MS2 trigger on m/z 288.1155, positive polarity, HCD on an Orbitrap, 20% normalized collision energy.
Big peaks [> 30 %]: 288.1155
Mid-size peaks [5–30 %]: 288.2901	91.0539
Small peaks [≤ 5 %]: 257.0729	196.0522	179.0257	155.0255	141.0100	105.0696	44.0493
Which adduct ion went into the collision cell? [M+H]+
What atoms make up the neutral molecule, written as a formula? C17H18ClNO
Compound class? Benzazepines
Propose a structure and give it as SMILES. CN1CCc2cc(Cl)c(O)cc2C(c2ccccc2)C1
What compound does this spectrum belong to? UNII-UGT5535REQ
